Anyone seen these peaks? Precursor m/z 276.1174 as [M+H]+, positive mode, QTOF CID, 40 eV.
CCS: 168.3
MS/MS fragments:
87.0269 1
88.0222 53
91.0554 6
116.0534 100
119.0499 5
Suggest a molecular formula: C14H17N3OS
Which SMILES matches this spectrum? Cc1cccc(-c2nc(CN3CCSCC3)no2)c1
